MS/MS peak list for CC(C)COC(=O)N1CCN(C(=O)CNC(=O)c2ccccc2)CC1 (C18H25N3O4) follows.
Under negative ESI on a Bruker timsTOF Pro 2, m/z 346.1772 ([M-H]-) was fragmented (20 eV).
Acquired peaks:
mass,rel_int
116.0523,4
160.0405,73
203.0831,4
272.1046,29
346.1776,100
CCS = 189.4
